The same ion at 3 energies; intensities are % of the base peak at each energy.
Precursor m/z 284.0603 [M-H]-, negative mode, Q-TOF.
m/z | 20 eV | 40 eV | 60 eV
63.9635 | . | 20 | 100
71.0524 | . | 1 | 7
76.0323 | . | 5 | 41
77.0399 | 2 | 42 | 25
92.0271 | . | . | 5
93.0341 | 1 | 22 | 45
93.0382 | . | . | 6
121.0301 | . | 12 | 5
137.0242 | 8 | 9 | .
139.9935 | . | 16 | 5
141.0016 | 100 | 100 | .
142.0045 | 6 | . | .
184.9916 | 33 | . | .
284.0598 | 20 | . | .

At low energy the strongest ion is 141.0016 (C6H5O2S-), but at high energy 63.9635 (O2S-) outgrows it.
{"fragments": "184.9916 C7H5O4S-; 141.0016 C6H5O2S-; 139.9935 C6H4O2S-; 121.0301 C7H5O2-; 93.0341 C6H5O-; 77.0399 C6H5-; 76.0323 C6H4-; 63.9635 O2S-", "formula": "C12H15NO5S", "smiles": "CCC1(O)CN(S(=O)(=O)c2ccc(C(=O)O)cc2)C1"}
